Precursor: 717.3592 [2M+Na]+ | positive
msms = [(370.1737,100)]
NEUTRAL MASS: 347.1845
FORMULA: C18H25N3O4
INSTRUMENT: Bruker timsTOF Pro 2
COLLISION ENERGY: stepped 20/40/60 eV
CCS: 258.6
